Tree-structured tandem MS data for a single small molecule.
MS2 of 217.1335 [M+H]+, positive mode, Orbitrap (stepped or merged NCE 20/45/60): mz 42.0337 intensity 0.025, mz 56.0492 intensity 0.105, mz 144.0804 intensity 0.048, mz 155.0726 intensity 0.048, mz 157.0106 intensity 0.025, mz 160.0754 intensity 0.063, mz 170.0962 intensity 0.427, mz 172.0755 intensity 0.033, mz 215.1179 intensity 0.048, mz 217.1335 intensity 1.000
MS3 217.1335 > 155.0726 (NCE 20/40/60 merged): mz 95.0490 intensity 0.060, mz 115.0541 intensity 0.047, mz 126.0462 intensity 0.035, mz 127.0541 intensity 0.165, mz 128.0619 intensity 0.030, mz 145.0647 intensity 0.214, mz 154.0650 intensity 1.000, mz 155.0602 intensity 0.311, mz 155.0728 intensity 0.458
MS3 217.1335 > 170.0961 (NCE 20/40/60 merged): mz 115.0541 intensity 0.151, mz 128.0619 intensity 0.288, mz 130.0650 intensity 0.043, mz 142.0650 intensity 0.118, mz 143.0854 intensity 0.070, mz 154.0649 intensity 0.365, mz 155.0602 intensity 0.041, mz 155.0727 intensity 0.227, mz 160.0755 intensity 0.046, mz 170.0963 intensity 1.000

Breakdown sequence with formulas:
C13H17N2O+ -(C2H8NO)-> C11H9N+
C13H17N2O+ -(CH5NO)-> C12H12N+
1. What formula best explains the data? C13H16N2O
2. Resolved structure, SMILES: Cc1ccc2c(c1)NC(=O)C21CCNCC1
